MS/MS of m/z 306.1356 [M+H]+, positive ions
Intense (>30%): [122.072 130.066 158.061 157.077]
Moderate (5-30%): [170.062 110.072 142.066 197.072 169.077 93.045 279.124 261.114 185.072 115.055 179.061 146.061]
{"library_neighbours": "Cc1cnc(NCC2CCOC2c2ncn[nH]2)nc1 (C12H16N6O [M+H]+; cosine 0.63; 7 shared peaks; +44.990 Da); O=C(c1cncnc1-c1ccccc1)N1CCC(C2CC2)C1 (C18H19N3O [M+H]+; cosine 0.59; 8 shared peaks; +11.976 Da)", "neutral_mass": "305.1277", "formula": "C17H15N5O", "precursor_ion": "C17H16N5O+", "fragments": "197.072 C12H9N2O+, 170.062 C11H8NO+, 158.061 C10H8NO+, 157.077 C10H9N2+, 142.066 C10H8N+, 130.066 C9H8N+, 122.072 C6H8N3+, 110.072 C5H8N3+", "smiles": "Cc1ccnc(N2CC(C#N)C3(C2)C(=O)Nc2ccccc23)n1", "instrument": "Bruker timsTOF Pro 2", "collision_energy": "40 eV", "ccs": "174.0"}
